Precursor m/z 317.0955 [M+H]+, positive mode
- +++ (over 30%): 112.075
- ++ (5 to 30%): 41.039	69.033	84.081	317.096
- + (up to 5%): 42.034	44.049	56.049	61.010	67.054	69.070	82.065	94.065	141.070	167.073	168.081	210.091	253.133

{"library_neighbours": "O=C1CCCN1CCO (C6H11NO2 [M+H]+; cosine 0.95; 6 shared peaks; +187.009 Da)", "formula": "C16H16N2O3S", "precursor_ion": "C16H17N2O3S+", "smiles": "O=C1CCCN1CCN1c2cccc3cccc(c23)S1(=O)=O", "instrument": "Orbitrap ID-X, MSn scans merged into one pseudo-MS2", "collision_energy": "NCE 20/30/40/60 merged"}
